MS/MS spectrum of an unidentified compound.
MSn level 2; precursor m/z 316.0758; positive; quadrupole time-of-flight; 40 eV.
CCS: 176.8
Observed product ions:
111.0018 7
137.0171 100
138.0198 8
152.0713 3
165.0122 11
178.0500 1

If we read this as [M+H]+, the neutral should be 316.0758 - 1.0073 = 315.0685 Da.
63 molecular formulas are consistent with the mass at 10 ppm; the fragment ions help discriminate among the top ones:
C10H8F3N7O2 -2.0 ppm, 100%
C15H13N3O3S +2.4 ppm, 100%
C7H9F4N7O3 -5.6 ppm, 100%
The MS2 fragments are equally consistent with C15H13N3O3S and with C10H8F3N7O2; C15H13N3O3S is the formula (+2.4 ppm, RDBE 11).
With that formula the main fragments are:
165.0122 C7H5N2OS+, loss of C8H9NO2
137.0171 C6H5N2S+, loss of C9H9NO3
Pieces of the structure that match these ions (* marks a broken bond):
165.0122 *C(=O)Cc1cn2ccsc2n1
137.0171 *Cc1cn2ccsc2n1
With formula C15H13N3O3S, the structure that explains the spectrum is O=C(Cc1cn2ccsc2n1)Nc1ccc2c(c1)OCCO2.
